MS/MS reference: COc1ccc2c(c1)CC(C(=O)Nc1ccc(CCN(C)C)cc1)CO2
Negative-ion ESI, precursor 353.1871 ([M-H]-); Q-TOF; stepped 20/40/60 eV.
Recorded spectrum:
m/z 133.029 2 | 134.037 15 | 145.029 4 | 148.052 19 | 161.024 13 | 162.032 56 | 177.056 100 | 353.188 26
CCS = 203.7
